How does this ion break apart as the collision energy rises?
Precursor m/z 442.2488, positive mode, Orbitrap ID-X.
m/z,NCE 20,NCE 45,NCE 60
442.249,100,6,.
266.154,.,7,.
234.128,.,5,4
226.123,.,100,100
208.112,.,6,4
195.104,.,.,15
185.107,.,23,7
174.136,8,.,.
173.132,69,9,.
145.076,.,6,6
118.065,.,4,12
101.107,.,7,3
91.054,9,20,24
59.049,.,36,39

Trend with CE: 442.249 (C28H32N3O2+) dominant early, 226.123 (C15H16NO+) dominant late.
Adduct: [M+H-H2O]+
Fragments: 226.123 C15H16NO+, 195.104 C14H13N+, 185.107 C12H13N2+, 118.065 C8H8N+, 91.054 C7H7+, 59.049 C3H7O+
Formula: C28H33N3O3
Smiles: COCc1ccc(-c2ccc(N(CC(N)C(C)OC)C(=O)C3CC3c3ccccn3)cc2)cc1
